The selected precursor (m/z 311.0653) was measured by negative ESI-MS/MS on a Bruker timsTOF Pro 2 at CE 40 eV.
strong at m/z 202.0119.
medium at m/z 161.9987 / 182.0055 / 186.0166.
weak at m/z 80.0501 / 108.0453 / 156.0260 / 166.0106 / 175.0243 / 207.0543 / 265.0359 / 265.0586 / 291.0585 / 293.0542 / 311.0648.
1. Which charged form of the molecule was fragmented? [M-H]-
2. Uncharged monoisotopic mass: 312.0722
3. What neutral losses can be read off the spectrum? FH (hydrogen fluoride) to 291.0585
4. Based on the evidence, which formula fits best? C14H11F3N2O3
5. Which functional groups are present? amide, phenol, benzene ring, pyridine, trifluoromethyl
6. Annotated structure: Cn1ccc(C(=O)Nc2cc(C(F)(F)F)ccc2O)cc1=O
